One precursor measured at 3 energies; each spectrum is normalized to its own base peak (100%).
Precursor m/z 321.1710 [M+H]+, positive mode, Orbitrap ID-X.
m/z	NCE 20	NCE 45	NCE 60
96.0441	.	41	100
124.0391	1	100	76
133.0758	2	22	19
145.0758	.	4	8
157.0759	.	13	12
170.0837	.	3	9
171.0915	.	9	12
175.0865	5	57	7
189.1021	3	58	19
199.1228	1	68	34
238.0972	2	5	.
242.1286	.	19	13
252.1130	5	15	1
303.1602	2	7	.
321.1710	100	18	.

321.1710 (C19H21N4O+) dominates at low energy and 96.0441 (C5H6NO+) at high energy.
MolecularFormula: C19H20N4O
Compound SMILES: Cn1c(C2CCCCN2C(=O)c2ccccn2)nc2ccccc21
